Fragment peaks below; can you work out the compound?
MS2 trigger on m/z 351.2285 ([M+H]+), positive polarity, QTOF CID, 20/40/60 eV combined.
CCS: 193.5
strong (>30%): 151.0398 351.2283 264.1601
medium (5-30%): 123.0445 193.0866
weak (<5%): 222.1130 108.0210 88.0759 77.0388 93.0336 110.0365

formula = C19H30N2O4
smiles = COc1cc(C(=O)NCC(C)(C)N2CCOCC2)ccc1OC(C)C
